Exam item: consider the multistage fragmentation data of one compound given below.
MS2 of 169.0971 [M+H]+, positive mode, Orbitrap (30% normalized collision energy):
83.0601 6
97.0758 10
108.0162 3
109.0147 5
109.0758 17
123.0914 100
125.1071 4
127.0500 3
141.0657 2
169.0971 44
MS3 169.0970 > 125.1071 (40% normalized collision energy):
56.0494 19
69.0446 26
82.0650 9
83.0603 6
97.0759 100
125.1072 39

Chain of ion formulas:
C8H13N2O2+ -(CO2)-> C7H13N2+
{"formula": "C8H12N2O2", "smiles": "Cc1nn(C)c(C)c1CC(=O)O"}
